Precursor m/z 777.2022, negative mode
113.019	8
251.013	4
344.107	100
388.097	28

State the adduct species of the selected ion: [2M-H]-. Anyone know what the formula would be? C18H19N3O5S. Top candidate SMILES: COc1ccc(C)cc1N1CC(C(=O)NCc2nc(C(=O)O)cs2)CC1=O. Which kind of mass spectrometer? Bruker timsTOF Pro 2. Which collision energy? 40 eV. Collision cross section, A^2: 268.3.
